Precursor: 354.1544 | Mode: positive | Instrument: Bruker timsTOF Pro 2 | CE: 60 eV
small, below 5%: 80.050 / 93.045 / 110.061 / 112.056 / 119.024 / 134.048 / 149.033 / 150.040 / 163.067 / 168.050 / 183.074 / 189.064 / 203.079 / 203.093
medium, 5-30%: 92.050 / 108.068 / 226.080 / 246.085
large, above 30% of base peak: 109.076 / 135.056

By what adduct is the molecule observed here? [M+H]+
Monoisotopic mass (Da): 353.1463
Which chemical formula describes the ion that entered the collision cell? C16H19F3N5O+
m/z 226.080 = C10H10F2N3O+
Anyone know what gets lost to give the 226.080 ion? C6H9FN2
Assigned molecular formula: C16H18F3N5O
Annotated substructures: urea, pyridine, imidazole, trifluoromethyl
Elucidated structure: c1c(C(F)(F)F)nc2n1CC(CNC(=O)Nc1ccnc(C)c1)CC2
